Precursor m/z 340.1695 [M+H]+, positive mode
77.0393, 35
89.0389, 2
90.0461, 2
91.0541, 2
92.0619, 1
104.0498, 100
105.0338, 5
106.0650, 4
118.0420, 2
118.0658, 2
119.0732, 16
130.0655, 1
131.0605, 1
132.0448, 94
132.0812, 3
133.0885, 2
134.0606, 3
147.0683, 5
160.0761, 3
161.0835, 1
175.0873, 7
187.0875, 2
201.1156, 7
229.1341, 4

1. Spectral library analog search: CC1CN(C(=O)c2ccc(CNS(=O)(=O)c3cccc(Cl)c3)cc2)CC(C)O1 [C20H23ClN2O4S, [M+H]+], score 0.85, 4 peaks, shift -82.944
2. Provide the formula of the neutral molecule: C16H25N3O3S
3. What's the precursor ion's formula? C16H26N3O3S+
4. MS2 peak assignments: 132.0448 C8H6NO+, 104.0498 C7H6N+, 77.0393 C6H5+
5. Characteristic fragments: 105.0338 = benzoyl; 77.0393 = phenyl
6. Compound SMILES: CCS(=O)(=O)NCc1ccc(C(=O)N2CCNC(C)(C)C2)cc1
7. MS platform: Bruker timsTOF Pro 2
8. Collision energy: 60 eV
9. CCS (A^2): 184.2
